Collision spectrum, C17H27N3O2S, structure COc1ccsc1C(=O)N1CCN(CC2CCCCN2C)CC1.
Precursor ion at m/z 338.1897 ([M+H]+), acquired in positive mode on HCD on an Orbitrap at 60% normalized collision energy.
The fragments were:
44.050 3 C2H6N+
55.054 3 C4H7+
58.065 48 C3H8N+
70.065 8 C4H8N+
81.070 3 C6H9+
84.081 5 C5H10N+
112.112 100 C7H14N+
141.001 10 C6H5O2S+
